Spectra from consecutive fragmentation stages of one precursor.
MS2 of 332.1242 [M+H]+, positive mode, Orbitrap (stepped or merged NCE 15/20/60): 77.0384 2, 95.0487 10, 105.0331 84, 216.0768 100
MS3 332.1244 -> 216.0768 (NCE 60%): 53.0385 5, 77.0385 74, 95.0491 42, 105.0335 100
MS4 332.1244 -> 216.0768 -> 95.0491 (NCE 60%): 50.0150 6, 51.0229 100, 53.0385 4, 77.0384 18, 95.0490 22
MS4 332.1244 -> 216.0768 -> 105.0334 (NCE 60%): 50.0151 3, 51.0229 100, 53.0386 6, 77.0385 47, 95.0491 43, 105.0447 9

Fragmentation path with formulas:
C16H18N3O5+ -(C5H8O3)-> C11H10N3O2+ -(C4H5N3O)-> C7H5O+
Formula: C16H17N3O5
Name: N4-Benzoyl-2'-deoxycytidine
Smiles: c1ccccc1C(=O)Nc1ccn(C2CC(O)C(CO)O2)c(=O)n1
